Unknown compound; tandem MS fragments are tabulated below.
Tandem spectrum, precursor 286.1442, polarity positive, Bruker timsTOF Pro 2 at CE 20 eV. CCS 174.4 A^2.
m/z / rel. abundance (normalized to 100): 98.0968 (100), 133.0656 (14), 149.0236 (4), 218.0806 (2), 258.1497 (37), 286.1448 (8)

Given [M+H-NH3]+, one obtains M = 286.1442 + 16.0193 = 302.1635 Da.
Considering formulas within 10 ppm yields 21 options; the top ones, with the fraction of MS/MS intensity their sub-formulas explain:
C10H22N8OS -0.8 ppm, 99%
C17H22N2O3 +1.4 ppm, 100%
C12H23ClN6O +4.3 ppm, 100%
C11H23N6O2P +4.8 ppm, 100%
C10H19FN8O2 +6.5 ppm, 100%
Parsimony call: C17H22N2O3 (+1.4 ppm, RDBE 8) beats C12H23ClN6O, which covers the fragments equally but needs more heteroatom kinds.
Taking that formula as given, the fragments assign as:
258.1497 C16H20NO2+, loss of carbon monoxide (CO)
133.0656 C9H9O+, loss of C8H11NO2
98.0968 C6H12N+, loss of C11H8O3
Bond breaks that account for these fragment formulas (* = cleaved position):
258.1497 *C1CC(C)CCN1C(=O)Cc1ccc2c(c1)CCO2
133.0656 *Cc1ccc2c(c1)CCO2
98.0968 *C1CC(C)CCN1*
On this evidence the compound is 1-[2-(2,3-dihydro-1-benzofuran-5-yl)acetyl]-4-methylpiperidine-2-carboxamide (C17H22N2O3), SMILES CC1CCN(C(=O)Cc2ccc3c(c2)CCO3)C(C(N)=O)C1.
Isomers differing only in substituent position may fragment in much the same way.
